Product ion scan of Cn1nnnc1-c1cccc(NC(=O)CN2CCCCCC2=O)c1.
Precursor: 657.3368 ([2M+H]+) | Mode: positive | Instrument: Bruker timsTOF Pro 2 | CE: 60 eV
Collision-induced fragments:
98.097:8 <C6H12N+>
126.091:100 <C7H12NO+>
149.073:3 <C8H9N2O+>
154.086:94 <C8H12NO2+>
CCS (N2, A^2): 247.9
